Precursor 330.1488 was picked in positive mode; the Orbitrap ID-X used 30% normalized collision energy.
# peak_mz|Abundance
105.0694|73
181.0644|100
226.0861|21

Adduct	[M+H]+
Formula	C22H19NO2
Groups	amide; benzene ring
Name	N-(1-phenylethyl)-9H-xanthene-9-carboxamide
Smiles	CC(NC(=O)C1c2ccccc2Oc2ccccc21)c1ccccc1
